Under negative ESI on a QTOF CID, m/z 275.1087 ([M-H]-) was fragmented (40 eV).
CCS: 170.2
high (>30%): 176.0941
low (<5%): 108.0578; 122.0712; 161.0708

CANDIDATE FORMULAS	C12H16N6S (+0.9 ppm), C9H14F2N6O2 (+4.9 ppm), C11H21ClN4S (-5.7 ppm); 26 CHNOPSFCl formulas within 10 ppm
FORMULA	C12H16N6S
SMILES	Cn1c(CNc2nc(C3CC3)ns2)nnc1C1CC1
NAME	3-cyclopropyl-N-[(5-cyclopropyl-4-methyl-4H-1,2,4-triazol-3-yl)methyl]-1,2,4-thiadiazol-5-amine
